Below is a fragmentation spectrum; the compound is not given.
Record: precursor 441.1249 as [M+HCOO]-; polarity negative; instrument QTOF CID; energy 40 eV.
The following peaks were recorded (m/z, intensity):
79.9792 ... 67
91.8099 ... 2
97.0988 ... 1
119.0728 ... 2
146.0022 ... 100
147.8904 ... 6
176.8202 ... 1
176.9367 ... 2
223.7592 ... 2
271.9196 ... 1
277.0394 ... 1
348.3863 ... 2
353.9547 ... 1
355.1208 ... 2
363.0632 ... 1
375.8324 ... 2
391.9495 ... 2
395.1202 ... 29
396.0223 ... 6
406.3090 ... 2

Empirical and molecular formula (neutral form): C20H20N4O3S
Chemical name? 1-{2-oxo-2-[(1R)-1-phenyl-1,2,3,4-tetrahydroisoquinolin-2-yl]ethyl}-1H-pyrazole-4-sulfonamide
Proposed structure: NS(=O)(=O)c1cnn(CC(=O)N2CCc3ccccc3C2c2ccccc2)c1
